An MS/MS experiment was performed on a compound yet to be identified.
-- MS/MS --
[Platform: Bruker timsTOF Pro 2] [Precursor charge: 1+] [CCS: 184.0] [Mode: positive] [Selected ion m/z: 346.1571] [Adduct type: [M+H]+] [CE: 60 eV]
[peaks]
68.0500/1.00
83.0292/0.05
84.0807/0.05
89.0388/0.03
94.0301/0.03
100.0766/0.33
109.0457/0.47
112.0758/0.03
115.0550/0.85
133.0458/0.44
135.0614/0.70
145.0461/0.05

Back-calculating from [M+H]+, 346.1571 - 1.0073 yields a neutral mass of 345.1498 Da.
59 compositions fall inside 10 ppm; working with C18H20FN3O3 (+2.8 ppm; RDBE 10).
Sub-formulas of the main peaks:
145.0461 C10H6F+, loss of C8H15N3O3
135.0614 C9H8F+, loss of C9H13N3O3
133.0458 C9H6F+, loss of C9H15N3O3
109.0457 C7H6F+, loss of C11H15N3O3; fluorobenzyl
100.0766 C5H10NO+, loss of C13H11FN2O2
84.0807 C5H10N+, loss of C13H11FN2O3
68.0500 C4H6N+, loss of C14H15FN2O3
Formula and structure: C18H20FN3O3; COC1CC(c2nc(C)no2)N(C(=O)CC=Cc2cccc(F)c2)C1
